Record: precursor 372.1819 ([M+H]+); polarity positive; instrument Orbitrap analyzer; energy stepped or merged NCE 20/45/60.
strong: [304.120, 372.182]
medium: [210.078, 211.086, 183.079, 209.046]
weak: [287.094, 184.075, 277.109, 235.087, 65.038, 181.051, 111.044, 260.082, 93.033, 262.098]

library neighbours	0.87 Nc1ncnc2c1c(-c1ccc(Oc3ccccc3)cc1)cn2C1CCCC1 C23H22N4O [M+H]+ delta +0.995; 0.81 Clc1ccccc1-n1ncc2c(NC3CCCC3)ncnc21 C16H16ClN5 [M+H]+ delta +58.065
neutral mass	371.1746
candidate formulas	C22H21N5O (0.0 ppm), C14H25N7O3S (+1.8 ppm), C12H27FN5O5P (+3.3 ppm); 29 CHNOPSFCl formulas within 5 ppm
formula	C22H21N5O
smiles	Nc1ncnc2c1c(-c1ccc(Oc3ccccc3)cc1)nn2C1CCCC1
